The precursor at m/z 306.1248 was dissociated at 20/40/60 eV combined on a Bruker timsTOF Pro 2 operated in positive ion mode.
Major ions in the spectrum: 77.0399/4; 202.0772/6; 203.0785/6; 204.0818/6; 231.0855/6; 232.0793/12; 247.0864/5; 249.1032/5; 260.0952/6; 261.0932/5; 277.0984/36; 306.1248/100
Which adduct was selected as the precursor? [M+H]+
Give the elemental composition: C18H15N3O2
Elucidated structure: CN1C(=O)c2[nH]nc(-c3ccccc3O)c2C1c1ccccc1
Library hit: 3-(2-hydroxyphenyl)-5-methyl-4-phenyl-1H,4H,5H,6H-pyrrolo[3,4-c]pyrazol-6-one
